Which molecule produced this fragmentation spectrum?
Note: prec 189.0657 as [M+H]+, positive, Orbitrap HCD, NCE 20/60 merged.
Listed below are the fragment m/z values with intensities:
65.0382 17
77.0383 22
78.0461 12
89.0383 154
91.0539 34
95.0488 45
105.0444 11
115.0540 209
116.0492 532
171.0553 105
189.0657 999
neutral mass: 188.0586
precursor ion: C10H9N2O2+
fragments: 171.0553 C10H7N2O+
neutral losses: H2O (water) to 171.0553
diagnostic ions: 77.0383 = phenyl
formula: C10H8N2O2
rdbe: 8
groups: carboxylic acid, benzene ring, pyrazole
smiles: O=C(O)c1cc(-c2ccccc2)n[nH]1
